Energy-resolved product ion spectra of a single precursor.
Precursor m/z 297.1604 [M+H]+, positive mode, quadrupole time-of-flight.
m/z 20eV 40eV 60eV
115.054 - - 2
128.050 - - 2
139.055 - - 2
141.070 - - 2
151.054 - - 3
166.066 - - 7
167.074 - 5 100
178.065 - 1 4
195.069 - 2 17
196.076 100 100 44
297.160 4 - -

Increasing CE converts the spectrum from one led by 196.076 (C13H10NO+) to one led by 167.074 (C12H9N+).
Formula: C18H20N2O2
Smiles: O=C(NCC1CCCO1)c1ccccc1Nc1ccccc1
Name: N-[(oxolan-2-yl)methyl]-2-(phenylamino)benzamide
